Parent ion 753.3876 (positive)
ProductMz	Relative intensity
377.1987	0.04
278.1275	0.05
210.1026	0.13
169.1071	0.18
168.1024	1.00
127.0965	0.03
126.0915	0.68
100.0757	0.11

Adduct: [2M+H]+
Formula: C22H24N4O2
Fragments: 210.1026 C13H12N3+, 168.1024 C9H14NO2+, 126.0915 C7H12NO+
Groups: amide, lactam, benzene ring, imidazole
Smiles: CC(CC(=O)Nc1ccccc1-c1nc2ccccc2[nH]1)N1CCCCC1=O
Instrument: Bruker timsTOF Pro 2
Collision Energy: 60 eV
Ccs: 267.9
